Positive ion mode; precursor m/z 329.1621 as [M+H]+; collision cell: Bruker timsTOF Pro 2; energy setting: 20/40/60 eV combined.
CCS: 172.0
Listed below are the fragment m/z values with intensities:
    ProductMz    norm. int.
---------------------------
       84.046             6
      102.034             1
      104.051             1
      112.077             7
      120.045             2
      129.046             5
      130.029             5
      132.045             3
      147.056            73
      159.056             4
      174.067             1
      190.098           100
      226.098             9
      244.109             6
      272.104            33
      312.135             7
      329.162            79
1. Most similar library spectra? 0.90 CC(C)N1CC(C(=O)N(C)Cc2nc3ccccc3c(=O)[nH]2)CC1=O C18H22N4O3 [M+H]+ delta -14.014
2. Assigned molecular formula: C17H20N4O3
3. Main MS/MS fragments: 312.135 C17H18N3O3+, 272.104 C14H14N3O3+, 226.098 C13H12N3O+, 190.098 C10H12N3O+, 147.056 C8H7N2O+
4. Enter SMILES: CCN1CC(C(=O)N(C)Cc2nc3ccccc3c(=O)[nH]2)CC1=O
